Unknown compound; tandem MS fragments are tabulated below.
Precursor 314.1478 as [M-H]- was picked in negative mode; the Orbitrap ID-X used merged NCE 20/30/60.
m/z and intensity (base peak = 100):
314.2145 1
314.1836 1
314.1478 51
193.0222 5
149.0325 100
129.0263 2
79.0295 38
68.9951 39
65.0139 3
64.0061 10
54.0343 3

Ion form [M-H]-; neutral M computed as 314.1478 + 1.0073 = 315.1551.
Considering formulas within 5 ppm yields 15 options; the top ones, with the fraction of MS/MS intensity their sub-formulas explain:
C13H17N9O -1.7 ppm, 77%
C15H20F3N3O -2.4 ppm, 97%
C12H21N5O5 +2.6 ppm, 77%
Assigning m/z 68.9951 as CF3- works for C15H20F3N3O; the same peak has no subformula in C13H17N9O.
Formula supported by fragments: C15H20F3N3O, -2.4 ppm, RDBE 6.
Assign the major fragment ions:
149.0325 C5H4F3N2-, loss of C10H15NO
79.0295 C4H3N2-, loss of C11H16F3NO
68.9951 CF3-, loss of C14H19N3O
The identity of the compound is CC(NC(=O)c1cc(C(F)(F)F)nn1C)C1CC2CCC1C2, formula C15H20F3N3O.
